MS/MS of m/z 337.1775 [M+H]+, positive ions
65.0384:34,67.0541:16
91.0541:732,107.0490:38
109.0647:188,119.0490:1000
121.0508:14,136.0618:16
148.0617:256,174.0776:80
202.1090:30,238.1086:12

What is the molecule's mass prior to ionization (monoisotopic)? 336.1699
Possible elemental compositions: C16H29ClO5 (-0.4 ppm), C18H20N6O (+1.1 ppm), C23H22F2 (+3.8 ppm); 21 CHNOPSFCl formulas within 5 ppm
Based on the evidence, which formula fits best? C18H20N6O
Major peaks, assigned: 202.1090 C10H12N5+, 174.0776 C8H8N5+, 148.0617 C6H6N5+, 119.0490 C8H7O+, 107.0490 C7H7O+, 91.0541 C7H7+, 65.0384 C5H5+
Compound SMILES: C1CN(c2ncnc3nc[nH]c23)CCC1NC(=O)c1ccccc1C
MS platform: Orbitrap ID-X
CE: NCE 60
